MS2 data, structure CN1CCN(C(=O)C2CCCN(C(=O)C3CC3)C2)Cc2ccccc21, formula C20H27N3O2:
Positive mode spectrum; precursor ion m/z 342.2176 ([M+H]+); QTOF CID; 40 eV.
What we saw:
112.077[1.000]|146.098[0.781]|84.081[0.625]|152.108[0.539]|223.145[0.406]|138.092[0.406]|134.097[0.308]|162.116[0.249]|180.103[0.233]|203.119[0.227]|155.119[0.196]|135.094[0.185]|131.074[0.138]|163.123[0.125]|274.191[0.086]|161.072[0.083]|110.061[0.082]
CCS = 175.2
